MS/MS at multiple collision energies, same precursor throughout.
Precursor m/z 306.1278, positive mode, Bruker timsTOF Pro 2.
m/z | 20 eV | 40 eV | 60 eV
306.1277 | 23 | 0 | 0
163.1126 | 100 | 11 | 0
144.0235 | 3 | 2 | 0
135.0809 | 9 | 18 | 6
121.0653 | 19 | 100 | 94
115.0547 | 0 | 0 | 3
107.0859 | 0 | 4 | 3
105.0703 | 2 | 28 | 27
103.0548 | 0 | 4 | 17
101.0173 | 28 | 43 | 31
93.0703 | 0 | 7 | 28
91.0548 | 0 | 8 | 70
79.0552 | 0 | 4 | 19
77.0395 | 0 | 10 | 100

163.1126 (C11H15O+) rules the low-energy spectrum, and 77.0395 (C6H5+) rules the high-energy one.
Q: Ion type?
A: [M+H]+
Q: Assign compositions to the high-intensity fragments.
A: 163.1126 C11H15O+; 135.0809 C9H11O+; 121.0653 C8H9O+; 105.0703 C8H9+; 103.0548 C8H7+; 101.0173 C3H5N2S+; 93.0703 C7H9+; 91.0548 C7H7+
Q: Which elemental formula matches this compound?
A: C15H19N3O2S
Q: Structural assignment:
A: CCCOc1cc(C)ccc1CNC(=O)c1snnc1C
